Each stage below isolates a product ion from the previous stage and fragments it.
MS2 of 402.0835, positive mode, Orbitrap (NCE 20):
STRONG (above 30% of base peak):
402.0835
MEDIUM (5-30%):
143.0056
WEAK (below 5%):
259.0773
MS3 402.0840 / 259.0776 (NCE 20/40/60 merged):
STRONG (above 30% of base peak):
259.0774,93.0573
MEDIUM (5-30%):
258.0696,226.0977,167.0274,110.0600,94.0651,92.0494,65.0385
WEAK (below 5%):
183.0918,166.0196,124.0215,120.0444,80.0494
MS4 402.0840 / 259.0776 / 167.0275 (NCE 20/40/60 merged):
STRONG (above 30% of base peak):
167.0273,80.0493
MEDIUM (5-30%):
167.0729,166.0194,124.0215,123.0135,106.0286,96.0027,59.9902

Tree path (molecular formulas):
C20H18ClFN3OS+, minus C7H5ClF gives C13H13N3OS+, minus C6H6N gives C7H7N2OS+
Precursor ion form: [M+H]+. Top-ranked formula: C20H17ClFN3OS. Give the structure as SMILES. O=c1nc(SCc2c(F)cccc2Cl)c2c(n1Cc1ccccn1)CCC2.
